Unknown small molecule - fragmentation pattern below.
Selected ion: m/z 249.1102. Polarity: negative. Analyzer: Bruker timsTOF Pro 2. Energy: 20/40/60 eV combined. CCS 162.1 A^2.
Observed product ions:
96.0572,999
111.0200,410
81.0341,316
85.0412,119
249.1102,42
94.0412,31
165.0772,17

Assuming [M-H]-, what neutral mass results? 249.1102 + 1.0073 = 250.1175 Da.
10 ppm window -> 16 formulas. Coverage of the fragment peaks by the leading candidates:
C10H22N2OS2 +0.5 ppm, 100%
C10H14N6O2 -1.4 ppm, 100%
C7H15FN6O3 -6.0 ppm, 99%
C8H19N4O3P -8.0 ppm, 99%
C10H19FN2O2S +9.4 ppm, 100%
Rather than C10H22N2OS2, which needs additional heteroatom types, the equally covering C10H14N6O2 is selected (-1.4 ppm, RDBE 7).
Fragment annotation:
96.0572 C4H6N3-, loss of C6H7N3O2
94.0412 C4H4N3-, loss of C6H9N3O2
85.0412 C3H5N2O-, loss of C7H8N4O
Structure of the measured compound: 1-[1-(3-methyl-1,2,4-oxadiazol-5-yl)ethyl]-3-(1-methyl-1H-pyrazol-5-yl)urea, C10H14N6O2, Cc1noc(C(C)NC(=O)Nc2ccnn2C)n1.
